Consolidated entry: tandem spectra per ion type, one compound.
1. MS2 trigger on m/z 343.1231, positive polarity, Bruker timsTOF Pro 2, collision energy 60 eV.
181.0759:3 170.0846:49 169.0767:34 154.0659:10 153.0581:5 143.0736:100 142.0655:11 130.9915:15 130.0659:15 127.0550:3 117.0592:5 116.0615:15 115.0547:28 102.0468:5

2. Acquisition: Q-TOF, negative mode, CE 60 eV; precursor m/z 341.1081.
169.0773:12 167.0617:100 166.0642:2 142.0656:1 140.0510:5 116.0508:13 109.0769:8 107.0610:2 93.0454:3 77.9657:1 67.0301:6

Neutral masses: 342.1158 from 343.1231 as [M+H]+; 342.1154 from 341.1081 as [M-H]-.
FORMULA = C17H18N4O2S
FRAGMENTS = from the [M+H]+ precursor, 170.0846 C11H10N2+, 169.0767 C11H9N2+, 154.0659 C11H8N+, 153.0581 C11H7N+, 130.9915 C3H3N2O2S+
SMILES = CC(C)n1cc(S(=O)(=O)Nc2ccc(-c3ccccc3)cn2)cn1
